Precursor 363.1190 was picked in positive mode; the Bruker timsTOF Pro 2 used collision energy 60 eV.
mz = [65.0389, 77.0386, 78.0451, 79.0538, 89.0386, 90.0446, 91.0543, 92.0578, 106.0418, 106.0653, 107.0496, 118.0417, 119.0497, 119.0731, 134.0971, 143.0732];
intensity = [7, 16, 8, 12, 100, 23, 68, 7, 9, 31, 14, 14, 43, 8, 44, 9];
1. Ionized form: [M+H]+
2. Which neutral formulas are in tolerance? C13H15ClN10O (-0.4 ppm), C15H20F2N2O4S (+1.5 ppm), C11H25ClFN4O2PS (+2.4 ppm); 118 CHNOPSFCl formulas within 10 ppm
3. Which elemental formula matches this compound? C15H20F2N2O4S
4. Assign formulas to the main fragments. 119.0497 C8H7O+; 106.0653 C7H8N+; 91.0543 C7H7+; 89.0386 C7H5+; 77.0386 C6H5+
5. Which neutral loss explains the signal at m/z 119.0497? C7H14F2N2O3S
6. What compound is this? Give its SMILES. CCNS(=O)(=O)c1ccc(C)c(C(=O)N2CCC(OC(F)F)C2)c1
